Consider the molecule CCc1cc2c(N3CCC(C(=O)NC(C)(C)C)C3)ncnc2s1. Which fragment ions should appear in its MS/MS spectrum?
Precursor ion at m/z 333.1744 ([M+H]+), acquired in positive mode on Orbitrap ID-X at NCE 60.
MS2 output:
strong (>30%): 232.0906 242.0748 260.0854 277.1123
medium (5-30%): 57.0699 98.0600 163.0326 192.0591
